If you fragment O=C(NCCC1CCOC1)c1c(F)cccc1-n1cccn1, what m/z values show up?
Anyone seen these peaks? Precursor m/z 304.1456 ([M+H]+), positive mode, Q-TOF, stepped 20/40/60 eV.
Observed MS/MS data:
MZ: 107.0292 114.0340 134.0402 141.0448 148.0205 162.0354 163.0308 169.0399 171.0357 189.0463
int: 6 3 9 3 4 4 4 2 2 100
label: [C7H4F+] - [C8H5FN+] [C9H5N2+] [C8H3FNO+] [C9H5FNO+] - [C10H5N2O+] [C10H4FN2+] [C10H6FN2O+]
CCS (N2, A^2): 163.5
